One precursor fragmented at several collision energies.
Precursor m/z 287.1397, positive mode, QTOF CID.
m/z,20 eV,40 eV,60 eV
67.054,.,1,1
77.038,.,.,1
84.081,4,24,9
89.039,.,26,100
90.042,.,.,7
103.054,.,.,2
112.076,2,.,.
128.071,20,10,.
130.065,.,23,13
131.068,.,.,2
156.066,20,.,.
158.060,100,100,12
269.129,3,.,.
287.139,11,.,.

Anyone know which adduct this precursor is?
[M+H]+
Formula:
C16H18N2O3
Best-matching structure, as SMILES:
Cn1c(C(=O)N2CCCC(C(=O)O)C2)cc2ccccc21
